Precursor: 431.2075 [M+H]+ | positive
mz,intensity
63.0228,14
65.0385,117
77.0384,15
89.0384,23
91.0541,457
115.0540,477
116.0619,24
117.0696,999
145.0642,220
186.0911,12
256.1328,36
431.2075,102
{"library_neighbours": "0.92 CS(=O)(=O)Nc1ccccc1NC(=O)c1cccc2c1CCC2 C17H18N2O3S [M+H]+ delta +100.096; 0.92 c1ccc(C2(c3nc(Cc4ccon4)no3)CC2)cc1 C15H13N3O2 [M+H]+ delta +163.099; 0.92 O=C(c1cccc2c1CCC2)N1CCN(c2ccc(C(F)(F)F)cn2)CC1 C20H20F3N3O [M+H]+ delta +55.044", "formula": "C25H26N4O3", "fragments": "145.0642 C10H9O+, 117.0696 C9H9+, 115.0540 C9H7+, 91.0541 C7H7+, 65.0385 C5H5+", "smiles": "CC(=O)Nc1ccc(-c2noc(C3CCN(C(=O)C4(c5ccccc5)CC4)CC3)n2)cc1", "name": "N-(4-{5-[1-(1-PHENYLCYCLOPROPANECARBONYL)PIPERIDIN-4-YL]-1,2,4-OXADIAZOL-3-YL}PHENYL)ACETAMIDE", "instrument": "Orbitrap ID-X, MSn scans merged into one pseudo-MS2", "collision_energy": "merged NCE 20/30/40/60"}
